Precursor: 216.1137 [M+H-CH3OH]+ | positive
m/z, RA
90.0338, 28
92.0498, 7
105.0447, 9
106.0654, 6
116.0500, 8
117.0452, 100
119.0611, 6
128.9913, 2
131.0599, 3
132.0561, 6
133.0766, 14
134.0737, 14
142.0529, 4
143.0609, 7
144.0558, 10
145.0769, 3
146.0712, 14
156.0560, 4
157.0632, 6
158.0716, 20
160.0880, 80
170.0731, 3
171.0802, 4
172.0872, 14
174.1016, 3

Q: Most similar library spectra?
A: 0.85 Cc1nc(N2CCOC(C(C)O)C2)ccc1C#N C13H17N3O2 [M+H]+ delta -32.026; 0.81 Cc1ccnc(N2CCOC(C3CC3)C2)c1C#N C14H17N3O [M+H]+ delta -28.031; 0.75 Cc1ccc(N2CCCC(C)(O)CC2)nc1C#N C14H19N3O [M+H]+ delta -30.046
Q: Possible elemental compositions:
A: C13H17N3O2 (+2.3 ppm), C10H18FN3O3 (-2.4 ppm), C11H22NO3P (-4.4 ppm), C12H22ClNO2 (-5.1 ppm), C8H17F4N3O (+7.5 ppm); 6 CHNOPSFCl formulas within 10 ppm
Q: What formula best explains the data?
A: C13H17N3O2
Q: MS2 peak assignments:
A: 172.0872 C10H10N3+; 160.0880 C9H10N3+; 158.0716 C9H8N3+; 146.0712 C8H8N3+; 134.0737 C7H8N3+; 133.0766 C8H9N2+; 117.0452 C7H5N2+; 90.0338 C6H4N+
Q: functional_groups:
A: methoxy; nitrile; pyridine; morpholine
Q: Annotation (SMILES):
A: COCC1CN(c2nc(C#N)ccc2C)CCO1
Q: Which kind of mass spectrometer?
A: Bruker timsTOF Pro 2
Q: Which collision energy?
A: 40 eV
Q: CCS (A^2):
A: 141.9
